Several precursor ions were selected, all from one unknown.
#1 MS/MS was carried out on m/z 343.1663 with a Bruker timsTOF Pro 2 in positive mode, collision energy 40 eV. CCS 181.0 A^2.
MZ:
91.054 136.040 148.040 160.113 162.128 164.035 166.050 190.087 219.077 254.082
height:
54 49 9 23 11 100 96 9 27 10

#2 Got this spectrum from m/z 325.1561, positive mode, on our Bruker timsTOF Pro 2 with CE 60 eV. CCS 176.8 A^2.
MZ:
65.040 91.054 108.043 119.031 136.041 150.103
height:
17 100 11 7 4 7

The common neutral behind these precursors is 342.1590 from 343.1663 as [M+H]+; 342.1594 from 325.1561 as [M+H-H2O]+.
Formula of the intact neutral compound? C19H22N2O4. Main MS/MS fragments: from the [M+H]+ precursor, 219.077 C11H11N2O3+, 166.050 C8H8NO3+, 164.035 C8H6NO3+, 136.040 C7H6NO2+, 91.054 C7H7+. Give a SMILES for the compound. Cc1ncc(C(=O)O)cc1C(=O)N(Cc1ccccc1)CC(C)(C)O.
